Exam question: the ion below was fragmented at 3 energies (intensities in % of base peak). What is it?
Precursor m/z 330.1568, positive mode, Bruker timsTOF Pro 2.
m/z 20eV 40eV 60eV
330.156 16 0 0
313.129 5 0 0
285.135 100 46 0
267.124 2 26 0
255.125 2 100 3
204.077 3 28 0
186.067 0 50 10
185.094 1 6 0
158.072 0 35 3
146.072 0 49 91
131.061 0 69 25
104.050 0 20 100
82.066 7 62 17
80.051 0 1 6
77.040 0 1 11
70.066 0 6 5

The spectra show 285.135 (C15H17N4O2+) as the strongest signal at low energy, with 104.050 (C7H6N+) taking its place at high energy.
Adduct: [M+H]+
Fragments: 285.135 C15H17N4O2+, 255.125 C14H15N4O+, 186.067 C10H8N3O+, 158.072 C9H8N3+, 146.072 C8H8N3+, 131.061 C8H7N2+, 104.050 C7H6N+, 82.066 C5H8N+
Formula: C16H19N5O3
Name: 4-[2-(3-phenyl-1H-1,2,4-triazol-1-yl)acetamido]oxane-4-carboxamide
Smiles: NC(=O)C1(NC(=O)Cn2cnc(-c3ccccc3)n2)CCOCC1
